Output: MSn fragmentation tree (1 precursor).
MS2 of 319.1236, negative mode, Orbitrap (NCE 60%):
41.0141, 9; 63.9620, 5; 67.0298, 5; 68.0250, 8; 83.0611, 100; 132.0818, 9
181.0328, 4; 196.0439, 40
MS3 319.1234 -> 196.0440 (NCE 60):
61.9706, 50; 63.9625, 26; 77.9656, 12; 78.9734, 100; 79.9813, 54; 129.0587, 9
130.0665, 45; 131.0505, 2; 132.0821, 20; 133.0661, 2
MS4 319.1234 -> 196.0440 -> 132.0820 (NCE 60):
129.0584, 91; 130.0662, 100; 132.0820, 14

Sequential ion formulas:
C15H19N4O2S- -(C6H9N3)-> C9H10NO2S-
1. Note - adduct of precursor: [M-H]-
2. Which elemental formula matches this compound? C15H20N4O2S
3. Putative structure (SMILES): CC(C)n1ncnc1CNS(=O)(=O)c1ccc2c(c1)CCC2
